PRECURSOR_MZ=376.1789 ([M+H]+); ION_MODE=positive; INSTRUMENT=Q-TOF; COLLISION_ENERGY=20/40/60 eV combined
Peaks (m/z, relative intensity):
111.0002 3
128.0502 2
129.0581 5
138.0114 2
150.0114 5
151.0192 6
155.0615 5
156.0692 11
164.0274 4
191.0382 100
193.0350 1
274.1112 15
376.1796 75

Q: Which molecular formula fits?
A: C20H26ClN3O2
Q: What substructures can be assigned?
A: tertiary amine; benzene ring; piperidine; pyrazole; aryl chloride
Q: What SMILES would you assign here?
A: Clc1ccc(-n2ccc(CN3CCC(OCC4CCCO4)CC3)n2)cc1
